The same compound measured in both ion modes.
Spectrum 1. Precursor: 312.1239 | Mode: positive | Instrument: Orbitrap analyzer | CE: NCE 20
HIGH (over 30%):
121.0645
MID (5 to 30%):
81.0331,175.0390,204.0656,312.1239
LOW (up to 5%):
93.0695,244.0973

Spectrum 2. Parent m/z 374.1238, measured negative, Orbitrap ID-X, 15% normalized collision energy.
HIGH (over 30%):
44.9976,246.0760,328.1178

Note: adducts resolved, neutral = 329.1272 from 312.1239 as [M+H-H2O]+; 329.1256 from 374.1238 as [M+HCOO]-.
{"formula": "C18H19NO5", "fragments": "from the [M+HCOO]- precursor, 328.1178 C18H18NO5-; 246.0760 C13H12NO4-", "smiles": "COc1cccc2cc(C(=O)NCC(C)(O)Cc3ccco3)oc12"}
